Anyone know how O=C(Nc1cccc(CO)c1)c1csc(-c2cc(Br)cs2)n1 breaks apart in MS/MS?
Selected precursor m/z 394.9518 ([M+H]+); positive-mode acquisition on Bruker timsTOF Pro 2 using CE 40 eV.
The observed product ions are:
intense | 162.0382	199.9176	271.8839 [C8H3BrNOS2+]
moderate | 106.0658 [C7H8N+]	147.0275	172.0226	175.0109	190.0326	243.8897 [C7H3BrNS2+]	289.8933	376.9427 [C15H10BrN2OS2+]
faint | 89.0391 [C7H5+]	130.0643	297.0112	298.0234 [C15H10N2OS2+]	333.9343
